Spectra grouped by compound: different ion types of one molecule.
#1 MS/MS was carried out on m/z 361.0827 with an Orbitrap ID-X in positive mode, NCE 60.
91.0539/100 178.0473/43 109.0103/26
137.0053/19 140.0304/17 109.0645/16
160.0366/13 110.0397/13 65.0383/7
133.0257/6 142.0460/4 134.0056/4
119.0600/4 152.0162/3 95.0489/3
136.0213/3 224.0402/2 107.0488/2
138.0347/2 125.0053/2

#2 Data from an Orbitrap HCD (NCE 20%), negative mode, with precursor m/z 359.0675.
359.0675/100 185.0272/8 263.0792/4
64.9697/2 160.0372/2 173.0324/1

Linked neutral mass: 360.0754 from 361.0827 as [M+H]+, 360.0748 from 359.0675 as [M-H]-
formula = C15H15F3N2O3S
fragments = from the [M-H]- precursor, 185.0272 C8H9O3S-
smiles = COCc1ccccc1S(=O)(=O)NCc1cccc(C(F)(F)F)n1
